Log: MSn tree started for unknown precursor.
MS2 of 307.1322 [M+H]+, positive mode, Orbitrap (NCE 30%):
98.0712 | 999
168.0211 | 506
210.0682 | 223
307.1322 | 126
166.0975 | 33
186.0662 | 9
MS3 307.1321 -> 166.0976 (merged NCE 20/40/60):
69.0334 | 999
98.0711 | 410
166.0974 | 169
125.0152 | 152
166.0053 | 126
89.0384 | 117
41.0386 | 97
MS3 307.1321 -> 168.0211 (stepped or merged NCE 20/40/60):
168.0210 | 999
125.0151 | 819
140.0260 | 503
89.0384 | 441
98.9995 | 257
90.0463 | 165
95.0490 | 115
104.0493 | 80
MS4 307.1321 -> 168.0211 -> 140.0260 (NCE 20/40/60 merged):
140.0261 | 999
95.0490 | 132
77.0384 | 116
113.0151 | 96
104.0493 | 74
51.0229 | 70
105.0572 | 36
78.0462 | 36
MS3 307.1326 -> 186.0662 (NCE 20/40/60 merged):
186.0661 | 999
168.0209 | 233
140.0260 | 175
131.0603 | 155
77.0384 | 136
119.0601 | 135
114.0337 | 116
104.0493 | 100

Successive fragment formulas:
C15H20ClN4O+ -(C7H8ClN)-> C8H12N3O+
C15H20ClN4O+ -(C7H13N3)-> C8H7ClNO+ -(CO)-> C7H7ClN+
FORMULA	C15H19ClN4O
NAME	N-(5-chloro-2-methylphenyl)-3-(3,5-dimethyl-1H-1,2,4-triazol-1-yl)butanamide
SMILES	Cc1nc(C)n(C(C)CC(=O)Nc2cc(Cl)ccc2C)n1
